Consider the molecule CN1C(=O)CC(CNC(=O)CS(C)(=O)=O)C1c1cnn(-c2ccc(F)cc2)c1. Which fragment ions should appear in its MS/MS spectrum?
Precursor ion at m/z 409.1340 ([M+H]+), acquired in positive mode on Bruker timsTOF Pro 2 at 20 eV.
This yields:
110.061 (5), 241.079 (4), 247.076 (5), 260.121 (8), 272.120 (100), 409.136 (14)
